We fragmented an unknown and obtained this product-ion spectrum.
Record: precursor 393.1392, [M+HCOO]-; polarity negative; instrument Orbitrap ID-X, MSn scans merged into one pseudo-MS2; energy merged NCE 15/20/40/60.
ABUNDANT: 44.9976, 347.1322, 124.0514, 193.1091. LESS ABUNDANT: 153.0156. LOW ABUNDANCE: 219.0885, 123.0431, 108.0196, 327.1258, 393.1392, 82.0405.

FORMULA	C17H18F2N4O2
SMILES	CC(=O)Nc1cnn(C2CCN(C(=O)Cc3ccc(F)cc3F)C2)c1
